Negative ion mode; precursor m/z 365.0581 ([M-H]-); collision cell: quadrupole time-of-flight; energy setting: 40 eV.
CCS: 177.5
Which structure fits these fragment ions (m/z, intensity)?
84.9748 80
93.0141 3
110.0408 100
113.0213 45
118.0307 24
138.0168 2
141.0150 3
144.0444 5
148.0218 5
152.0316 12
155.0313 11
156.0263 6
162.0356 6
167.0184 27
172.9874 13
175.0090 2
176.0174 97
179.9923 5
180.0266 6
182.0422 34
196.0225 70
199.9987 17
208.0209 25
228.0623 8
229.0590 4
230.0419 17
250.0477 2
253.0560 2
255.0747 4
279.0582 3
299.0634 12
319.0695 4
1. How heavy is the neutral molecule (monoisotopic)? 366.0650
2. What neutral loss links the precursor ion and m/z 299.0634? CH3FS
3. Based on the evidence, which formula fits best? C17H13F3N2O2S
4. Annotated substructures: amide; thioether; benzene ring; aryl fluoride
5. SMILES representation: O=C(Nc1ccccc1F)C1CSCN1C(=O)c1ccc(F)c(F)c1
